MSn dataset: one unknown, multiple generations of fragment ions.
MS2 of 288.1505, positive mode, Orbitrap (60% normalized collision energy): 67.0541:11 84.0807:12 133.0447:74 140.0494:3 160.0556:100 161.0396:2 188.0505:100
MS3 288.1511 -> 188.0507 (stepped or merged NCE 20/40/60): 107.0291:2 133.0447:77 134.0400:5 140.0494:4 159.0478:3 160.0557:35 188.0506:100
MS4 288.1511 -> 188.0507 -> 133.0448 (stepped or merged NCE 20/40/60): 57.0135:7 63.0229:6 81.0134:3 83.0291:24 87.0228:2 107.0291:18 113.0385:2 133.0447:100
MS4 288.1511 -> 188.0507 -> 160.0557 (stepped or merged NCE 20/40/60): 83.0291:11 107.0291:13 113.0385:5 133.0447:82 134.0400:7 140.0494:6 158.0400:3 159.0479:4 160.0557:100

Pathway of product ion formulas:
C16H19FN3O+ -(C5H12N2)-> C11H7FNO+ -(C2HNO)-> C9H6F+
C16H19FN3O+ -(C5H12N2)-> C11H7FNO+ -(CO)-> C10H7FN+
How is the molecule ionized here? [M+H]+. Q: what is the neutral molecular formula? C16H18FN3O. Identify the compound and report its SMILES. NC(CNC(=O)c1c[nH]cc1-c1ccc(F)cc1)C1CC1.
